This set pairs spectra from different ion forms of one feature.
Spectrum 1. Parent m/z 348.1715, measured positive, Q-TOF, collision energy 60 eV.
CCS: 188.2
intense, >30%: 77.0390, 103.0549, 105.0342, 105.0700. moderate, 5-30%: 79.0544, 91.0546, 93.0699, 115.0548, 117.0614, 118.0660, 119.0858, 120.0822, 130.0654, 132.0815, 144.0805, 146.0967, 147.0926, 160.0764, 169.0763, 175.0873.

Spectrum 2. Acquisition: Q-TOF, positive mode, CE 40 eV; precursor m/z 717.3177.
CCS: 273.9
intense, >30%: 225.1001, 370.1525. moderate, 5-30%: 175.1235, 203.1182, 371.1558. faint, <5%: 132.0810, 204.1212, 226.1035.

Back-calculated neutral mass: 347.1642 from 348.1715 as [M+H]+; 347.1642 from 717.3177 as [2M+Na]+.
Which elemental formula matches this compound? C21H21N3O2. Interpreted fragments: from the [2M+Na]+ precursor, 370.1525 C21H21N3NaO2+; 225.1001 C12H14N2NaO+; 203.1182 C12H15N2O+; 175.1235 C11H15N2+. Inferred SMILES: Cc1ccccc1C1C(=O)NCCN1Cc1cc(-c2ccccc2)on1. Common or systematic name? 3-(2-methylphenyl)-4-[(5-phenyl-1,2-oxazol-3-yl)methyl]piperazin-2-one.
